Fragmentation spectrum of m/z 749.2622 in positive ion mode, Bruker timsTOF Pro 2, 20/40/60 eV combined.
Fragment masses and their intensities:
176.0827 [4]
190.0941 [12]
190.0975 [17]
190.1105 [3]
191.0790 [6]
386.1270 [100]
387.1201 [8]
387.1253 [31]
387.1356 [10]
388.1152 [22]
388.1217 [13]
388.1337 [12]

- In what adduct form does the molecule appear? [2M+Na]+
- What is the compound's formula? C18H22ClN3O3
- Fragment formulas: 190.0975 C10H12N3O+; 176.0827 C9H10N3O+
- Which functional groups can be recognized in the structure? carboxylic acid, amide, benzene ring, pyrazole, aryl chloride
- Translate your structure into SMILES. CCC(NC(=O)Cc1c(C)nn(C)c1C)(C(=O)O)c1ccc(Cl)cc1
